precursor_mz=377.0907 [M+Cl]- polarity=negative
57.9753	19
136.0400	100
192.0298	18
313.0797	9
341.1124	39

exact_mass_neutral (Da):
342.1216
Which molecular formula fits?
C18H18N2O5
Based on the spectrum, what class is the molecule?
Amino acids, peptides, and analogues
Annotated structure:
CCOC(=O)C(Cc1ccc([N+](=O)[O-])cc1)NC(=O)c1ccccc1
Instrument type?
Orbitrap ID-X
CE:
NCE 20
